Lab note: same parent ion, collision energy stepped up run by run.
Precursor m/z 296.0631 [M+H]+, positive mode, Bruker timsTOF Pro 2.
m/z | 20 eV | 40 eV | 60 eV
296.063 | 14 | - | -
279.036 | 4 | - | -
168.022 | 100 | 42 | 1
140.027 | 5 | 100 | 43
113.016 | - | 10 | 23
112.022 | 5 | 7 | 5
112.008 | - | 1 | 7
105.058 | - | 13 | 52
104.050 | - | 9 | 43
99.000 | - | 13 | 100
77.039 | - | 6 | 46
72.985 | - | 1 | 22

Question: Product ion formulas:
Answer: 140.027 C7H7ClN+; 113.016 C6H6Cl+; 105.058 C7H7N+; 104.050 C7H6N+; 77.039 C6H5+
Question: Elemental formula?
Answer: C13H14ClN3OS
Question: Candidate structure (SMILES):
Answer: CNc1ccc(Cl)c(C(=O)NCc2nc(C)cs2)c1
